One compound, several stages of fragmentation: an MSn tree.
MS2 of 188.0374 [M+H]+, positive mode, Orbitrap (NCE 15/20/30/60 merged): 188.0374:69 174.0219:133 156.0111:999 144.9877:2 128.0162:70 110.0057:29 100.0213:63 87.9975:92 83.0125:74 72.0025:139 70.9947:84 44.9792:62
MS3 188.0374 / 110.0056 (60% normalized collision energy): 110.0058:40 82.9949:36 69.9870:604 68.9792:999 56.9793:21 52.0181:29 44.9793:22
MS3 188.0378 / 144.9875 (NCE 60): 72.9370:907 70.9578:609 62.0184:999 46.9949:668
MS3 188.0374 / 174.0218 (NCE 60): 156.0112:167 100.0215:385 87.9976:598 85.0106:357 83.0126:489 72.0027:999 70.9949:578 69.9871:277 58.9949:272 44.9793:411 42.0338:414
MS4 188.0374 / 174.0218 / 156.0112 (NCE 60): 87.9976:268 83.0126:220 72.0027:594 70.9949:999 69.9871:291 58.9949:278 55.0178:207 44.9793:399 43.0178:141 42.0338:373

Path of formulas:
C7H10NO3S+, minus C2H6O3 gives C5H4NS+
C7H10NO3S+, minus CH2 gives C6H8NO3S+, minus H2O gives C6H6NO2S+
Formula	C7H9NO3S
Smiles	COCc1nc(C)c(C(=O)O)s1
